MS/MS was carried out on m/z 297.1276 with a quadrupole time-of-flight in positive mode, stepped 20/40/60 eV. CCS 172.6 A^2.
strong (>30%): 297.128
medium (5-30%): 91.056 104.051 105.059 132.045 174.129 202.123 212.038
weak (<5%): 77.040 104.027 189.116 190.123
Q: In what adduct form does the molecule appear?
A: [M+H]+
Q: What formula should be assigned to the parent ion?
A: C14H21N2O3S+
Q: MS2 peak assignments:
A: 212.038 C9H10NO3S+; 202.123 C13H16NO+; 189.116 C12H15NO+; 174.129 C12H16N+; 132.045 C8H6NO+; 105.059 C7H7N+; 104.051 C7H6N+; 91.056 C7H7+
Q: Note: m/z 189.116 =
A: C12H15NO+
Q: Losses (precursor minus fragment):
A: C5H11N (piperidine) to 212.038
Q: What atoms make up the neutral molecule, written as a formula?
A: C14H20N2O3S
Q: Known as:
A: N-{[4-(piperidine-1-carbonyl)phenyl]methyl}methanesulfonamide
Q: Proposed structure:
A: CS(=O)(=O)NCc1ccc(C(=O)N2CCCCC2)cc1
